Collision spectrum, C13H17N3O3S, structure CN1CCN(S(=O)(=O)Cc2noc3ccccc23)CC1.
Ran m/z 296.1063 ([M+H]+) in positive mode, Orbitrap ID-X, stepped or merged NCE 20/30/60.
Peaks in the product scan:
44.0494 2 C2H6N+
56.0493 2 C3H6N+
58.0649 78 C3H8N+
70.0649 4 C4H8N+
77.0383 3 C6H5+
95.0489 10
99.0915 8 C5H11N2+
100.0994 28 C5H12N2+
101.1071 100 C5H13N2+
104.0493 5 C7H6N+
120.0443 5 C7H6NO+
148.0394 2
150.0550 8
296.1065 42 C13H18N3O3S+
